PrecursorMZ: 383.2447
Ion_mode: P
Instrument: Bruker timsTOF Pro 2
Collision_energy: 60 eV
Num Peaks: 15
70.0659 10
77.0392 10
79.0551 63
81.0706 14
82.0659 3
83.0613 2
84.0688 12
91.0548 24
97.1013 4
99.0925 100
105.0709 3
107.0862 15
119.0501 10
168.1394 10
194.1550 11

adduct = [M+H]+
formula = C22H30N4O2
smiles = Cc1ccccc1-c1nc(CN2CCN(C(=O)CCC3CCCC3)CC2)no1
